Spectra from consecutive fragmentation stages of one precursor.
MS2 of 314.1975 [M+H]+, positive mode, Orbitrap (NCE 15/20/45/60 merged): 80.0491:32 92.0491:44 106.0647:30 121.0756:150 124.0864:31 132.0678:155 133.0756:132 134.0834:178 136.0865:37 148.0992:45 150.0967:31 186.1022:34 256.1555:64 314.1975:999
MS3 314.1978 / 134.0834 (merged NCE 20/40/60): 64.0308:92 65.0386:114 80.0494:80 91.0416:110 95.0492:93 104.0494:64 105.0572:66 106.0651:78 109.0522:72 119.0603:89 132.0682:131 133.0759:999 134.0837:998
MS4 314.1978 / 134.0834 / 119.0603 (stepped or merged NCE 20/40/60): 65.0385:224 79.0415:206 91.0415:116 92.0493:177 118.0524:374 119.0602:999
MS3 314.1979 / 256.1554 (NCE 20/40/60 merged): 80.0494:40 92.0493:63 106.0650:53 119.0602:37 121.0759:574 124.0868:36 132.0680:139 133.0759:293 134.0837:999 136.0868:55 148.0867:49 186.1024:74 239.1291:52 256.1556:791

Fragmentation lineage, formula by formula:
C17H24N5O+, minus C9H14N3O gives C8H10N2+, minus CH3 gives C7H7N2+
C17H24N5O+, minus C3H6O gives C14H18N5+
formula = C17H23N5O
smiles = Cc1cnc(NCc2ccnc(N3CCOC(C)C3)c2)nc1C
